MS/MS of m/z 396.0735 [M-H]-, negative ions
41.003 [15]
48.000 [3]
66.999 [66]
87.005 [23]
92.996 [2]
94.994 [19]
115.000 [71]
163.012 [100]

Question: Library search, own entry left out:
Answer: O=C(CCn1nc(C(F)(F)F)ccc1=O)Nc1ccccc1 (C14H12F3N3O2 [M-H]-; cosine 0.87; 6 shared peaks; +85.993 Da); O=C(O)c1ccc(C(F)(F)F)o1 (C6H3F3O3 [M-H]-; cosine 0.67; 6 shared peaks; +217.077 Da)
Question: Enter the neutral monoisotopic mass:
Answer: 397.0820
Question: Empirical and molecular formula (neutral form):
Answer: C16H14F3N5O2S
Question: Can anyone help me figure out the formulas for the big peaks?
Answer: 163.012 C5H2F3N2O-, 41.003 C2HO-
Question: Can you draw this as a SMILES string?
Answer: Cn1nc(-c2cccs2)cc1C(=O)NCCn1nc(C(F)(F)F)ccc1=O
Question: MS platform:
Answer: Orbitrap ID-X, MSn scans merged into one pseudo-MS2
Question: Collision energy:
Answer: NCE 15/20/40/60 merged
